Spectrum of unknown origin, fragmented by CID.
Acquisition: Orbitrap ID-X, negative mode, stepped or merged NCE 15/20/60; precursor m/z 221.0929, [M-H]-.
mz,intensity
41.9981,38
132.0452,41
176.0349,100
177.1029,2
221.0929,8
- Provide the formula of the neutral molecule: C11H14N2O3
- Give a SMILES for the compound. Cc1ccc(NC(=O)N(C)C)c(C(=O)O)c1
- What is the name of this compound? 2-[(dimethylcarbamoyl)amino]-5-methylbenzoic acid
